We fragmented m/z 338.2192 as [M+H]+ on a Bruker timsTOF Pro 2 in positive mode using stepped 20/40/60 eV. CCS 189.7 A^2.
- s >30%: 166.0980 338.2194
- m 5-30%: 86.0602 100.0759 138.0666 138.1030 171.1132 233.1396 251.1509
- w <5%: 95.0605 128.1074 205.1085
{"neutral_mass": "337.2114", "precursor_ion": "C16H28N5O3+", "fragments": "251.1509 C12H19N4O2+; 166.0980 C8H12N3O+; 138.0666 C6H8N3O+", "neutral_losses": "C4H9NO (morpholine) to 251.1509", "diagnostic_ions": "100.0759 = methylene-morpholinium", "formula": "C16H27N5O3", "rdbe": "6", "groups": "amide, tertiary amine, morpholine, pyrazole", "smiles": "CCn1nc(C)c(NC(=O)C(=O)NCCCN2CCOCC2)c1C"}
